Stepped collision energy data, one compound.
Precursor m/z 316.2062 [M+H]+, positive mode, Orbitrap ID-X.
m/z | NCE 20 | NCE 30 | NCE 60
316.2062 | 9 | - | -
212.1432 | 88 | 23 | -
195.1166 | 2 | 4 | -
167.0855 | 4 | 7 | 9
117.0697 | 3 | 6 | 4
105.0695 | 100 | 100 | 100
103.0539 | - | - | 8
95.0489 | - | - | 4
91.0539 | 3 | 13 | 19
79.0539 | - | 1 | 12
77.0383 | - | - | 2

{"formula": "C23H25N", "smiles": "CC(NCCC(c1ccccc1)c1ccccc1)c1ccccc1", "name": "fendiline"}
